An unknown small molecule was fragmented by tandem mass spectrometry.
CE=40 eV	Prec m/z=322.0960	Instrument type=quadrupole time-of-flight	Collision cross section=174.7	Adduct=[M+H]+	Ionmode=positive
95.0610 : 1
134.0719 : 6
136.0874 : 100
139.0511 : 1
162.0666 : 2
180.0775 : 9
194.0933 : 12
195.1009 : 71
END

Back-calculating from [M+H]+, 322.0960 - 1.0073 yields a neutral mass of 321.0887 Da.
68 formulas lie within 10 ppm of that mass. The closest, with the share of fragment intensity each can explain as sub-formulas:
C10H13F2N5O5 +0.8 ppm, 100%
C15H16ClN3O3 +2.2 ppm, 100%
C13H15N5O3S -2.6 ppm, 100%
Both C15H16ClN3O3 and C10H13F2N5O5 annotate the same product ions, yet the formula is C15H16ClN3O3 (+2.2 ppm, RDBE 9).
Main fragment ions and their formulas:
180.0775 C8H10N3O2+, loss of C7H7ClO
136.0874 C7H10N3+, loss of C8H7ClO3
134.0719 C7H8N3+, loss of C8H9ClO3
Bond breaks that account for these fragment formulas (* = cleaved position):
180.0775 *c1nnc2n1CCC(C(=O)OC)C2
136.0874 *Cc1nnc2n1CCC(*)C2
134.0719 *Cc1nnc2n1CCC(*)C2
Everything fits methyl 3-[(4-chlorophenoxy)methyl]-5H,6H,7H,8H-[1,2,4]triazolo[4,3-a]pyridine-7-carboxylate, C15H16ClN3O3, SMILES COC(=O)C1CCn2c(COc3ccc(Cl)cc3)nnc2C1.
